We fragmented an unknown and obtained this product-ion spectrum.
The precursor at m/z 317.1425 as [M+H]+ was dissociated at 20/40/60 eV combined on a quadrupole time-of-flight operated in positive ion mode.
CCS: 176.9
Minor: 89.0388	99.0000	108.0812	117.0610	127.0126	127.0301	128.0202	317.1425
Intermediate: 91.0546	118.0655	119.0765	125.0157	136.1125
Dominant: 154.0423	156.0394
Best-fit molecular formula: C18H21ClN2O. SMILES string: c1ccc(CC)c(NC(=O)CNc2cccc(Cl)c2C)c1C. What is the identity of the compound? 2-[(3-chloro-2-methylphenyl)amino]-N-(2-ethyl-6-methylphenyl)acetamide.
